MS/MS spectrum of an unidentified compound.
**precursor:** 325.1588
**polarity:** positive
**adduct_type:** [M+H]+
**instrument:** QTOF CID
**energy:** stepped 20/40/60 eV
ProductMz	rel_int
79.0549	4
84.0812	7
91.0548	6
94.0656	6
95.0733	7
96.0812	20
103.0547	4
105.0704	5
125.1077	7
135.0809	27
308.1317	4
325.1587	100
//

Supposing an [M+H]+ ion, M works out to 325.1588 - 1.0073 = 324.1515 Da.
formula_candidates=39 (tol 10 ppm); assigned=C16H24N2O3S; error=+2.3 ppm; rdbe=6
Product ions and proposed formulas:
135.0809 C9H11O+, loss of C7H14N2O2S
125.1077 C7H13N2+, loss of C9H12O3S
96.0812 C6H10N+, loss of C10H15NO3S
95.0733 C6H9N+, loss of C10H16NO3S
84.0812 C5H10N+, loss of C11H15NO3S; tetrahydropyridinium (piperidine type)
Annotation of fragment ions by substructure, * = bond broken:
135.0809 *c1cc(C)cc(C)c1OC
125.1077 *N1CCCC2CNCC21
96.0812 *CCC1CNCC1*
95.0733 *CCC1CNCC1*
The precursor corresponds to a C16H24N2O3S species with structure COc1c(C)cc(C)cc1S(=O)(=O)N1CCCC2CNCC21.
